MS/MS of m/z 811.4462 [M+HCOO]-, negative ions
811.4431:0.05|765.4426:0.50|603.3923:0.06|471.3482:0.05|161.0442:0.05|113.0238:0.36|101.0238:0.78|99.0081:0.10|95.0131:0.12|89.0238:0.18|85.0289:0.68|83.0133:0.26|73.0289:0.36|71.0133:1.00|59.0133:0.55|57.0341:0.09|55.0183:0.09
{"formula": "C41H66O13", "precursor_ion": "C42H67O15-", "class": "Lipids and lipid-like molecules / Prenol lipids", "smiles": "CC1CCC2(C(=O)O)CCC3(C)C(=CCC4C5(C)CCC(OC6OCC(O)C(O)C6OC6OC(CO)C(O)C(O)C6O)C(C)(C)C5CCC43C)C2C1(C)O", "name": "Ilexoside D", "main_genus": "Ilex", "instrument": "Orbitrap ID-X", "collision_energy": "NCE 15/20/60 merged"}
